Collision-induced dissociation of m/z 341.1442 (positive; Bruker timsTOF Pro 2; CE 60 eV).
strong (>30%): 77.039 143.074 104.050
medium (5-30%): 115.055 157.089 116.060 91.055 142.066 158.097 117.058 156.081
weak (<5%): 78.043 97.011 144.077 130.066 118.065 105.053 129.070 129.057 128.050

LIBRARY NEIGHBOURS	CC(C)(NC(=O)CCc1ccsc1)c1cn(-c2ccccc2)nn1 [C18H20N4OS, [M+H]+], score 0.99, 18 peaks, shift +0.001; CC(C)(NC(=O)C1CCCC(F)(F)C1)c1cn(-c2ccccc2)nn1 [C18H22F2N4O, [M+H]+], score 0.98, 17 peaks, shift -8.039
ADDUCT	[M+H]+
CANDIDATE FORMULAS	C18H20N4OS (+3.4 ppm), C14H20N4O6 (-4.0 ppm), C20H21ClN2O (+7.9 ppm); 61 CHNOPSFCl formulas within 10 ppm
FORMULA	C18H20N4OS
DIAGNOSTIC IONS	77.039 = phenyl
RDBE	11
SMILES	CC(C)(NC(=O)CCc1cccs1)c1cn(-c2ccccc2)nn1
